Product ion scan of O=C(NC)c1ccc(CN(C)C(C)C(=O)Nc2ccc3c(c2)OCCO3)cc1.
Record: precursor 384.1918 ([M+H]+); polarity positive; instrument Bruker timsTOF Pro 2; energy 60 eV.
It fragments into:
77.039		2;
90.046		3;
91.054		3;
107.050		4;
118.042		4;
120.081		100;
148.076		21
